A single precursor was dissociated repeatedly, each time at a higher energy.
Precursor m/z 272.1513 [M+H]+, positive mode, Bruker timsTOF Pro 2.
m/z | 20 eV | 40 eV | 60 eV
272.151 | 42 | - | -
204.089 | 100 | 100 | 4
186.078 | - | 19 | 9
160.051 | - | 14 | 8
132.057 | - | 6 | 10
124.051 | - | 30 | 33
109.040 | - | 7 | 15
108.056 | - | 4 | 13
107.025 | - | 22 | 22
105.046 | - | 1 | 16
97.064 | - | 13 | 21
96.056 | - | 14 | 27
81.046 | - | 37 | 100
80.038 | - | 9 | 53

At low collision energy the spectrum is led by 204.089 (C9H10N5O+); at high energy, 81.046 (C4H5N2+) takes over.
fragments	204.089 C9H10N5O+; 186.078 C9H8N5+; 132.057 C7H6N3+; 124.051 C5H6N3O+; 109.040 C5H5N2O+; 108.056 C5H6N3+; 107.025 C5H3N2O+; 105.046 C6H5N2+
formula	C14H17N5O
name	N-(1-cyclopentyl-5-methyl-1H-pyrazol-4-yl)pyridazine-4-carboxamide
smiles	Cc1c(NC(=O)c2ccnnc2)cnn1C1CCCC1
